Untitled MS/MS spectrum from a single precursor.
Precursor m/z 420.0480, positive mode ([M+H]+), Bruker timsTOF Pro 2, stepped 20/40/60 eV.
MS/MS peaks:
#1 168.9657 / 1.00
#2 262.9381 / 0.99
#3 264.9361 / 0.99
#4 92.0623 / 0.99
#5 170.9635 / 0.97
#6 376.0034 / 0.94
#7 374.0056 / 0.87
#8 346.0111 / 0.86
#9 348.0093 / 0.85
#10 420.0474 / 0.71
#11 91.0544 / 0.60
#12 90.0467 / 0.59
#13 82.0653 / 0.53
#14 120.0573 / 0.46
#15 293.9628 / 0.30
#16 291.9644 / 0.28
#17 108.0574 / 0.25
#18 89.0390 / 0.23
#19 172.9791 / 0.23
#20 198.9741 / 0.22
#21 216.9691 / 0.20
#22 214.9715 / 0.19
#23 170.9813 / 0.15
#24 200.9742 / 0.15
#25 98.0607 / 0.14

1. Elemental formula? C16H22BrNO5S
2. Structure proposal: CCOC(=O)C1CCN(S(=O)(=O)c2cc(Br)c(C)cc2OC)CC1
